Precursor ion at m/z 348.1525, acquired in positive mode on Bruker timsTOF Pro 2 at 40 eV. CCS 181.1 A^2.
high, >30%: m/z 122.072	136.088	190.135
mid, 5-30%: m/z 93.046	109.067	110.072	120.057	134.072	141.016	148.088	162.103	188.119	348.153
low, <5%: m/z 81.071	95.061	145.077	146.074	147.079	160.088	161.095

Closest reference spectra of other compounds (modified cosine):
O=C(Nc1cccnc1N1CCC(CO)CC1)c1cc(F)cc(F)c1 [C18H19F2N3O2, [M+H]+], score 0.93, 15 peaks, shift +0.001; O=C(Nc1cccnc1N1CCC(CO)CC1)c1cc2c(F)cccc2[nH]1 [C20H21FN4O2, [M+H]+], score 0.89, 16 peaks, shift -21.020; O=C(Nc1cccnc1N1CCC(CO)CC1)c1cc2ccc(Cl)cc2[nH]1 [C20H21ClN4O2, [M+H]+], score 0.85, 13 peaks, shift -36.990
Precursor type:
[M+H]+
What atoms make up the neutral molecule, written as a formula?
C18H19F2N3O2
Major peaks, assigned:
162.103 C9H12N3+; 141.016 C7H3F2O+; 134.072 C7H8N3+
What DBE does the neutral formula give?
10
Assigned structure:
O=C(Nc1cccnc1N1CCC(CO)CC1)c1cc(F)ccc1F
